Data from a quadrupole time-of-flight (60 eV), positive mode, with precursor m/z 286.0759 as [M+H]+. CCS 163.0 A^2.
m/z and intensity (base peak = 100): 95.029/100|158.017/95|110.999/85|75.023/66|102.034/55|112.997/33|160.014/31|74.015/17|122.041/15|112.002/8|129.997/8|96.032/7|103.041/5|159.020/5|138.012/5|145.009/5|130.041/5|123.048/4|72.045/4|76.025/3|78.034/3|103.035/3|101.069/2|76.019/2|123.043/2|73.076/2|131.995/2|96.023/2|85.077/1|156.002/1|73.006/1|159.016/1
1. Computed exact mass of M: 285.0680
2. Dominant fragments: 158.017 C7H6ClFN+; 110.999 C6H4Cl+; 102.034 C7H4N+; 95.029 C6H4F+; 75.023 C6H3+
3. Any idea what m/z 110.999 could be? C6H4Cl+
4. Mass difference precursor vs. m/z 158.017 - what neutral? C5H8N2O2
5. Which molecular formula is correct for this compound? C12H13ClFN3O2
6. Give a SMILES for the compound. C(Nc1c(F)cccc1Cl)C(=O)N1CCNC(=O)C1
